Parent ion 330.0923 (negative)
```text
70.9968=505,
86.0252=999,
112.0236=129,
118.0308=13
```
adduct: [M-H]-
candidate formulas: C16H17N3O3S (+1.6 ppm), C11H24Cl2N3O2P (+3.8 ppm), C21H14FNO2 (-3.9 ppm), C17H10FN7 (+4.2 ppm), C13H19Cl2N5O (+8.8 ppm); 65 CHNOPSFCl formulas within 10 ppm
formula: C16H17N3O3S
precursor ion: C16H16N3O3S-
fragments: 112.0236 C5H6NS-; 86.0252 C3H4NO2-
smiles: N1(Cc2ccc(NC(=O)c3sc(C)nc3C)cc2)CCOC1=O
name: 2,4-dimethyl-N-{4-[(2-oxo-1,3-oxazolidin-3-yl)methyl]phenyl}-1,3-thiazole-5-carboxamide
instrument: Bruker timsTOF Pro 2
collision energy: 40 eV
ccs: 186.5
